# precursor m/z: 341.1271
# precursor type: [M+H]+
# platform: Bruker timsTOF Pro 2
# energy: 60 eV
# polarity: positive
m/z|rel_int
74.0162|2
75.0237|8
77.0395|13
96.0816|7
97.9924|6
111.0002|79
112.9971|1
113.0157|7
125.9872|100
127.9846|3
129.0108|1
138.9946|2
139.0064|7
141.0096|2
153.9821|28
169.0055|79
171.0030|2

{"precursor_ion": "C16H22ClN2O4+", "fragments": "169.0055 C8H6ClO2+, 125.9872 C6H3ClO+, 111.0002 C6H4Cl+", "diagnostic_ions": "77.0395 = phenyl", "formula": "C16H21ClN2O4", "smiles": "CNC(=O)CC1(O)CCCN(C(=O)c2cc(Cl)ccc2OC)C1"}
